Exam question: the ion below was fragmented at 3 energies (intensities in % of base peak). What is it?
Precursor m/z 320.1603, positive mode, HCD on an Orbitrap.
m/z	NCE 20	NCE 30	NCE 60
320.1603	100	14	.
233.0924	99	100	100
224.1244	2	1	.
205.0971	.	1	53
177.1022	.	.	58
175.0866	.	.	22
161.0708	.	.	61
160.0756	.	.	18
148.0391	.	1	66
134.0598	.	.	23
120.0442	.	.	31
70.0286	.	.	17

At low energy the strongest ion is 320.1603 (C16H22N3O4+), but at high energy 233.0924 (C12H13N2O3+) outgrows it.
Q: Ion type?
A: [M+H]+
Q: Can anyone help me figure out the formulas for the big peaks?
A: 233.0924 C12H13N2O3+, 205.0971 C11H13N2O2+, 177.1022 C10H13N2O+, 175.0866 C10H11N2O+, 161.0708 C9H9N2O+, 160.0756 C10H10NO+, 148.0391 C8H6NO2+, 120.0442 C7H6NO+
Q: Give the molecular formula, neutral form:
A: C16H21N3O4
Q: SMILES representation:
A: c1(C(=O)N2CCOCC2)cc(N)cc(C(=O)N2CCOCC2)c1
